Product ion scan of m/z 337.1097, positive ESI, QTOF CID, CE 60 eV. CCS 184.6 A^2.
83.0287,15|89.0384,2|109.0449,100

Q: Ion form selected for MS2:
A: [M+H]+
Q: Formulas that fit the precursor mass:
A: C18H13FN4O2 (+0.5 ppm), C10H17FN6O4S (+2.4 ppm), C21H12N4O (+3.9 ppm); 83 CHNOPSFCl formulas within 10 ppm
Q: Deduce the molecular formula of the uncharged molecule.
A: C18H13FN4O2
Q: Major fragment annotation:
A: 109.0449 C7H6F+
Q: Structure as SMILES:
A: N#Cc1c[nH]c(C(=O)Nc2cccn(Cc3ccc(F)cc3)c2=O)c1
